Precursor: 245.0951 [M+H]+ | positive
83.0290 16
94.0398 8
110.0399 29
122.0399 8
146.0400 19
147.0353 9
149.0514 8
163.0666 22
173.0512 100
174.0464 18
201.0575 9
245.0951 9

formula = C11H9FN6
fragments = 110.0399 C6H5FN+
groups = aniline nitrogen; benzene ring; pyrazole; pyrimidine; aryl fluoride
smiles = Nc1ncnc2n[nH]c(Nc3ccc(F)cc3)c12
instrument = Orbitrap ID-X
collision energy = NCE 60
